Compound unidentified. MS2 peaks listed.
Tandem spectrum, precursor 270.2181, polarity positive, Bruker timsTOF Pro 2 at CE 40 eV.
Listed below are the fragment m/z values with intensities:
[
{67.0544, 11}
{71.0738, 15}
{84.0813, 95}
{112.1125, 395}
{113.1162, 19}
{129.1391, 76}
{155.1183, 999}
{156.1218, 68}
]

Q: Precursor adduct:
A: [M+H]+
Q: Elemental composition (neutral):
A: C14H27N3O2
Q: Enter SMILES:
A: COC1(CNC(=O)NC2CCC(N(C)C)C2)CCC1
